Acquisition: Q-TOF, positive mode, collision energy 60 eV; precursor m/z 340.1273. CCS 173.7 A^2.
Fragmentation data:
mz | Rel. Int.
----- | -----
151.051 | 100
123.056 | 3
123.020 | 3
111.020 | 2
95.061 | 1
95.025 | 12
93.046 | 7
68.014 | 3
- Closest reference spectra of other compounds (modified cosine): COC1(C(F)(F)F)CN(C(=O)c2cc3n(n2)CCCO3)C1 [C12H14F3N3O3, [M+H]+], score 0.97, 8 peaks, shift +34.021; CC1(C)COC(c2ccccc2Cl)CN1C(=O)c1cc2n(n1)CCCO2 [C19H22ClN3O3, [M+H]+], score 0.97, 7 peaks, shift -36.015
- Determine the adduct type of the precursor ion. [M+H]+
- Predicted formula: C16H16F3N3O2
- Deduce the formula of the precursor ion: C16H17F3N3O2+
- Suggested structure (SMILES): CCN(C(=O)c1cc2n(n1)CCCO2)c1ccc(C(F)(F)F)cc1
